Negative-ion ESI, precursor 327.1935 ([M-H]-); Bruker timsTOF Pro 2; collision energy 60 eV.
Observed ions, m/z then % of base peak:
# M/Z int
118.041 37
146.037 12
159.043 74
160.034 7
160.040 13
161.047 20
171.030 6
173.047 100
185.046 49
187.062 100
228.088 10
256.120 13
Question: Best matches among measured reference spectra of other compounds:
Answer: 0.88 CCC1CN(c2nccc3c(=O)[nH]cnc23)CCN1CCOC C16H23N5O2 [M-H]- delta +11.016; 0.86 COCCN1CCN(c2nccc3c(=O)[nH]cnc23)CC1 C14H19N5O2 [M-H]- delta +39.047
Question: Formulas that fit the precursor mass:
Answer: C17H24N6O (-1.2 ppm), C14H25FN6O2 (-4.6 ppm), C10H29N6O4P (+6.1 ppm), C17H29FN2OS (+7.0 ppm); 25 CHNOPSFCl formulas within 10 ppm
Question: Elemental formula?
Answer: C17H24N6O
Question: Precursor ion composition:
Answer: C17H23N6O-
Question: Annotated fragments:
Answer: 256.120 C13H14N5O-; 187.062 C9H7N4O-; 185.046 C9H5N4O-; 173.047 C8H5N4O-; 161.047 C7H5N4O-; 160.040 C7H4N4O-; 146.037 C7H4N3O-; 118.041 C6H4N3-
Question: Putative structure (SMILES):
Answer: CN1CCCC(N2CCN(c3nccc4c(=O)[nH]cnc34)CC2)C1
